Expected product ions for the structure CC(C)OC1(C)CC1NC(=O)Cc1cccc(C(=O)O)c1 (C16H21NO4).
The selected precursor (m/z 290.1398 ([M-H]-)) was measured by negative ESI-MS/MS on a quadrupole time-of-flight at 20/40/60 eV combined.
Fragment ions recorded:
290.140 <100> (C16H20NO4-)
230.083 <33> (C13H12NO3-)
161.025 <27> (C9H5O3-)
135.045 <21> (C8H7O2-)
186.093 <11> (C12H12NO-)
117.035 <8> (C8H5O-)
134.061 <8> (C8H8NO-)
91.056 <5> (C7H7-)
Collision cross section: 171.2
